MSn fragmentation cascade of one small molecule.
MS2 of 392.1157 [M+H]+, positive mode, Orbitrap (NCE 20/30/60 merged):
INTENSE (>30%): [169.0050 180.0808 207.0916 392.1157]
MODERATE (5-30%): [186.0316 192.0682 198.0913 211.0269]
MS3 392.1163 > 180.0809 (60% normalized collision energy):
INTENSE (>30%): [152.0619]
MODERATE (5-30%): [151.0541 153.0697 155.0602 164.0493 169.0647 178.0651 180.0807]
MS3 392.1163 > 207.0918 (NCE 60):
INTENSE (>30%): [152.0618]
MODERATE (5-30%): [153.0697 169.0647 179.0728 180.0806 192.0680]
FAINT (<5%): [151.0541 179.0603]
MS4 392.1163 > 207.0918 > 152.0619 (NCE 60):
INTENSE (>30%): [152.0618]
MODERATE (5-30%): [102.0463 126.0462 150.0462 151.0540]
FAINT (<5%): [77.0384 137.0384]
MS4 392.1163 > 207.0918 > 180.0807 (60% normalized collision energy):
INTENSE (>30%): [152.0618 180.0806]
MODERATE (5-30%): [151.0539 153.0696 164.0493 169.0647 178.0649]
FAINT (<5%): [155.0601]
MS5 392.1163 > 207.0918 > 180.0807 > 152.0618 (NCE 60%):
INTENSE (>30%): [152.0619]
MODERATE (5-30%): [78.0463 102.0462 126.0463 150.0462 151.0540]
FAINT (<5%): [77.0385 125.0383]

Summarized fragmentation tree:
C22H19ClN3O2+ -(C9H9ClN2O2)-> C13H10N+
C22H19ClN3O2+ -(C8H8ClNO2)-> C14H11N2+ -(CHN)-> C13H10N+ -(CH2N)-> C12H8+
Formula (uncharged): C22H18ClN3O2
Inferred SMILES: COc1ccc(Cl)cc1C(=O)NN=Cc1ccc2c(c1)c1ccccc1n2C
